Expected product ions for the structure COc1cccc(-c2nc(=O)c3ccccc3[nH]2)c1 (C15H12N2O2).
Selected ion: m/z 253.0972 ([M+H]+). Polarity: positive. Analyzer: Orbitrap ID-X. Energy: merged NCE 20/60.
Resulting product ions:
peak_mz: 92.0491 height: 3.9 | peak_mz: 119.0362 height: 9.1 | peak_mz: 120.0441 height: 2.8 | peak_mz: 134.0597 height: 3.8 |
peak_mz: 137.0468 height: 5.9 | peak_mz: 184.0629 height: 5.2 | peak_mz: 210.0787 height: 59.8 ann: C13H10N2O+ | peak_mz: 238.0736 height: 6.8 ann: C14H10N2O2+ |
peak_mz: 253.0971 height: 100.0 ann: C15H13N2O2+
